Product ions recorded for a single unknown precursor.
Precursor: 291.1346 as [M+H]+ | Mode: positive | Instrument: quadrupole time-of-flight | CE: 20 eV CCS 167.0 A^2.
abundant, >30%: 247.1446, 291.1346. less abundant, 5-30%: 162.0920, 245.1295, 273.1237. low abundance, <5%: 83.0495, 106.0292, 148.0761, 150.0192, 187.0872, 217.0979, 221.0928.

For [M+H]+ the neutral molecule weighs 291.1346 - 1.0073 = 290.1273.
Only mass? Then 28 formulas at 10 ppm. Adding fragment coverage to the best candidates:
C15H18N2O4 +2.3 ppm, 100%
C11H22F3O3P +5.0 ppm, 67%
C10H19ClN6O2 +5.2 ppm, 72%
C9H19N6O3P +5.9 ppm, 86%
Formula C15H18N2O4 matches the most product ion signal (+2.3 ppm, 8 rings plus double bonds).
Subformula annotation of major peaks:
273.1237 C15H17N2O3+, loss of water (H2O)
247.1446 C14H19N2O2+, loss of carbon dioxide (CO2)
245.1295 C14H17N2O2+, loss of formic acid (or H2O + CO) (CH2O2)
187.0872 C11H11N2O+, loss of C4H8O3
106.0292 C6H4NO+, loss of C9H15NO3
Which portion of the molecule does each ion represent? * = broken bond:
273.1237 *C(=O)c1cc(C(=O)N(CC2CCOC2)C2CC2)ccn1
247.1446 *c1cc(C(=O)N(CC2CCOC2)C2CC2)ccn1
245.1295 *c1cc(C(=O)N(CC2CCOC2)C2CC2)ccn1
Confirmed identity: 4-{cyclopropyl[(oxolan-3-yl)methyl]carbamoyl}pyridine-2-carboxylic acid, C15H18N2O4, O=C(c1ccnc(C(=O)O)c1)N(CC1CCOC1)C1CC1
